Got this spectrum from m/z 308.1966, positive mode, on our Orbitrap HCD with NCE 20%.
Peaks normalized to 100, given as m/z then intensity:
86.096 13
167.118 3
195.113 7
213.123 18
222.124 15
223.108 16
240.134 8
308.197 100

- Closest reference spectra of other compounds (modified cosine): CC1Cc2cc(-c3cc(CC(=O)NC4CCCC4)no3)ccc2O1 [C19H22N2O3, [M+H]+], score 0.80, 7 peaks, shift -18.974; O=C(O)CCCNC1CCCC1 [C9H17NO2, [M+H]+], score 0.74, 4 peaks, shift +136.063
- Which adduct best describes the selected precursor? [M+H]+
- Which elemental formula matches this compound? C16H25N3O3
- Peak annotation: 240.134 C11H18N3O3+; 223.108 C11H15N2O3+; 222.124 C11H16N3O2+; 195.113 C10H15N2O2+; 86.096 C5H12N+
- What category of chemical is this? Amino acids, peptides, and analogues
- Which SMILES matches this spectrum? C1CCC(NC(=O)CN2C(=O)NC3(CCCCC3C)C2=O)C1
